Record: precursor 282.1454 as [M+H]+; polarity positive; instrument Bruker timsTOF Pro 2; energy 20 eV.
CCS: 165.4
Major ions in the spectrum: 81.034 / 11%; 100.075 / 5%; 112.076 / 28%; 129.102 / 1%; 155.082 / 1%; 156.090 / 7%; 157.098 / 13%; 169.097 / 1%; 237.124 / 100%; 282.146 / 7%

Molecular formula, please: C13H19N3O4
Chemical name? (2R,3S)-4-({[(furan-2-yl)methyl]carbamoyl}methyl)-2-methylmorpholine-3-carboxamide
What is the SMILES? CC1OCCN(CC(=O)NCc2ccco2)C1C(N)=O
